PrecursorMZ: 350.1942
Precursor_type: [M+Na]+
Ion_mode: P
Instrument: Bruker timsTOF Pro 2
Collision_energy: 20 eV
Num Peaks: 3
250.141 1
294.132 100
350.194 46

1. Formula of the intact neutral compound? C17H29NO5
2. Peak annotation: 294.132 C13H21NNaO5+
3. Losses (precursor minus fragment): C4H8 (butene) to 294.132
4. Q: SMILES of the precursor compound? CC1CCC(C(=O)OC(C)(C)C)C(C)N1C(=O)C1COCCO1
